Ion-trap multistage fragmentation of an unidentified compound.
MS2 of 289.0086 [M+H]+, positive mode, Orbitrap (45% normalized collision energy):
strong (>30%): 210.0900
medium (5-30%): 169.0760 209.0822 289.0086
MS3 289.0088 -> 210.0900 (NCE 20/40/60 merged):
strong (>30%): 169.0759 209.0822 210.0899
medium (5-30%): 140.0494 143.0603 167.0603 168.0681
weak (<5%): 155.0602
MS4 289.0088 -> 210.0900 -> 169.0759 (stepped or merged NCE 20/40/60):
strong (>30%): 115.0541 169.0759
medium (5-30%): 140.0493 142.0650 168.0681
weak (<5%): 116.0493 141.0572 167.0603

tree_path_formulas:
C12H10BrN4+ -(Br)-> C12H10N4+ -(CHN2)-> C11H9N2+
FORMULA: C12H9BrN4
NP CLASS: Alkaloids / Histidine alkaloids / Imidazole alkaloids
SMILES: Nc1nccc(-c2c[nH]c3ccc(Br)cc23)n1
NAME: 4-(5-bromo-1H-indol-3-yl)pyrimidin-2-amine
MAIN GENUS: Aplidium
